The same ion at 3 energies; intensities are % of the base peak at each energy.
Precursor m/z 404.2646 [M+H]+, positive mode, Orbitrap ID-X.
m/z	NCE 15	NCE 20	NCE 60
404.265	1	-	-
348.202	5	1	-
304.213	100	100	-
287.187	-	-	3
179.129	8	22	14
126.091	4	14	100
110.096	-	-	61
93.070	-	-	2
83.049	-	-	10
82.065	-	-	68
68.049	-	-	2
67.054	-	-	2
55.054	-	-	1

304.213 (C16H26N5O+) rules the low-energy spectrum, and 126.091 (C7H12NO+) rules the high-energy one.
FRAGMENTS	304.213 C16H26N5O+, 179.129 C9H15N4+, 126.091 C7H12NO+, 110.096 C7H12N+, 83.049 C5H7O+, 82.065 C5H8N+
FORMULA	C21H33N5O3
SMILES	CC(C)(C)OC(=O)N1CCC(CC(=O)N2C3CCC2CC(n2cncn2)C3)CC1
